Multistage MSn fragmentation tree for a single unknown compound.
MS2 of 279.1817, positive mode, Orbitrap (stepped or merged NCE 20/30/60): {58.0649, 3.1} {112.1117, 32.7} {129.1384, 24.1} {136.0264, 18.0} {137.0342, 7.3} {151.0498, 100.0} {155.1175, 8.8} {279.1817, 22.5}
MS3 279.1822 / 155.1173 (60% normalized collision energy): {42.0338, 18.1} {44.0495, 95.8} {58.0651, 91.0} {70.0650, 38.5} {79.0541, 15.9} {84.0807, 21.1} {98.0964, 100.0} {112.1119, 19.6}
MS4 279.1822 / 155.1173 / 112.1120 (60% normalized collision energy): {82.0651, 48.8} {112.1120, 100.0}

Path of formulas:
C14H23N4O2+, minus C6H8N2O gives C8H15N2O+, minus CHNO gives C7H14N+
Q: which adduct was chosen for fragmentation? [M+H]+
Which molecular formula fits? C14H22N4O2
Connectivity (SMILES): COc1ccc(NC(=O)NCC2CCN(C)CC2)cn1
